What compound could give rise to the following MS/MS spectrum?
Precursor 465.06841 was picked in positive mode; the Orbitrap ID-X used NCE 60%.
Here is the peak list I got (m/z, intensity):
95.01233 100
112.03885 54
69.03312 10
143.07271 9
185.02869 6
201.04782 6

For [M+H]+ the neutral molecule weighs 465.06841 - 1.0073 = 464.0611.
Taking C22H16N4O4S2 from the 235 candidates at 5 ppm (-0.4 ppm error, RDBE 17).
How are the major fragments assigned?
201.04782 C11H9N2S+, loss of C11H8N2O4S
143.07271 C10H9N+, loss of C12H8N3O4S2
112.03885 C5H6NO2+, loss of C17H11N3O2S2
95.01233 C5H3O2+, loss of C17H14N4O2S2
69.03312 C4H5O+, loss of C18H12N4O3S2
The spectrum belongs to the C22H16N4O4S2 compound O=C(NC(=S)Nc1cccc2c(NC(=S)NC(=O)c3ccco3)cccc12)c1ccco1.
